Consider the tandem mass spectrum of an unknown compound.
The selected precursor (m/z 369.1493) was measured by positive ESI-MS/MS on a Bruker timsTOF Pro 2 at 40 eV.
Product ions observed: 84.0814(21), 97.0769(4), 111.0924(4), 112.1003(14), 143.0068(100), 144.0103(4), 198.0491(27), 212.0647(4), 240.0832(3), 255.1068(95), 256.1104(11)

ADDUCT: [M+H]+
FORMULA: C17H22ClFN4O2
GROUPS: methoxy, tertiary amine, benzene ring, piperazine, aryl fluoride, aryl chloride
SMILES: COCc1noc(C(C)N2CCN(Cc3ccc(F)cc3Cl)CC2)n1
